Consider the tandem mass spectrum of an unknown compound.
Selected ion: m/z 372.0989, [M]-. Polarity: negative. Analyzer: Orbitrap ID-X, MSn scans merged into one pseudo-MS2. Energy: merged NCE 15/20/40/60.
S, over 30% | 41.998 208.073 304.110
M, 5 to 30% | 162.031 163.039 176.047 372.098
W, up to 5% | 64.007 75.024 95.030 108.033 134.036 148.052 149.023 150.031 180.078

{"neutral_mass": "372.0989", "diagnostic_ions": "41.998 = cyanate", "formula": "C18H17ClN4O3", "smiles": "CC(C)NC(=O)Cn1cccc(-c2nc(-c3ccc(Cl)cc3)no2)c1=O", "name": "2-{3-[3-(4-CHLOROPHENYL)-1,2,4-OXADIAZOL-5-YL]-2-OXO-1,2-DIHYDROPYRIDIN-1-YL}-N-(PROPAN-2-YL)ACETAMIDE"}
